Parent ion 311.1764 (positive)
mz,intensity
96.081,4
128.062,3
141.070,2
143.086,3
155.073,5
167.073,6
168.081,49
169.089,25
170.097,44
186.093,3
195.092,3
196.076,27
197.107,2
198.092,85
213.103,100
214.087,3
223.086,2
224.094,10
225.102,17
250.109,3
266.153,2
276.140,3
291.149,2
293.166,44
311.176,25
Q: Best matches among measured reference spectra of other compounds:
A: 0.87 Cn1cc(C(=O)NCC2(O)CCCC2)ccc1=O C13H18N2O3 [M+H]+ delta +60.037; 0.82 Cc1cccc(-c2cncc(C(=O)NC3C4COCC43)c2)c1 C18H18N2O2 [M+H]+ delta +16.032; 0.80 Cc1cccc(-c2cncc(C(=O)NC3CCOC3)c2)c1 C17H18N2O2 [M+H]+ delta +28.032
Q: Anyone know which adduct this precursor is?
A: [M+H]+
Q: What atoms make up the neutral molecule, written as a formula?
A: C19H22N2O2
Q: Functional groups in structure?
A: amide; alcohol; benzene ring; pyridine
Q: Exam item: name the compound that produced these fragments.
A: N-[(1S,2S)-2-hydroxycyclohexyl]-5-(3-methylphenyl)pyridine-3-carboxamide
Q: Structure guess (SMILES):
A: N(C(=O)c1cncc(-c2cccc(C)c2)c1)C1CCCCC1O
Q: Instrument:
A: Bruker timsTOF Pro 2
Q: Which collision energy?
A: 40 eV
Q: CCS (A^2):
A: 186.8
